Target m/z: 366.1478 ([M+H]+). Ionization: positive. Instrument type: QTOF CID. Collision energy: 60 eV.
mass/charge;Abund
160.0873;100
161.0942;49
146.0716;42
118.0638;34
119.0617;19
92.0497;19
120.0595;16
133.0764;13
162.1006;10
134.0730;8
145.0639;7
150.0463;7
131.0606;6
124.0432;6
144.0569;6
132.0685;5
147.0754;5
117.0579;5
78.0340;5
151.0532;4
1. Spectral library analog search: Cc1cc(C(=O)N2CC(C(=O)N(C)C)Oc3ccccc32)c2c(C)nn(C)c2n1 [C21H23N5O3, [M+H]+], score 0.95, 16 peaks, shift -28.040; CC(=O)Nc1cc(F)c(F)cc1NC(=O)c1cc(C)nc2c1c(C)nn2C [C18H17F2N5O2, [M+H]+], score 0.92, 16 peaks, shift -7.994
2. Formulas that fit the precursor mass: C14H27ClF3NO2S (+0.6 ppm), C17H23N3O4S (-1.1 ppm), C18H16FN7O (+1.3 ppm), C12H23N5O6S (+9.9 ppm); 82 CHNOPSFCl formulas within 10 ppm
3. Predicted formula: C18H16FN7O
4. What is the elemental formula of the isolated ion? C18H17FN7O+
5. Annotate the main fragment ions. 160.0873 C9H10N3+, 146.0716 C8H8N3+, 131.0606 C8H7N2+, 92.0497 C6H6N+
6. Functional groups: amide, benzene ring, pyridine, pyrazole, aryl fluoride
7. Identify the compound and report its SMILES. Cc1cc(C(=O)Nc2ccc(-n3cncn3)c(F)c2)c2c(C)nn(C)c2n1
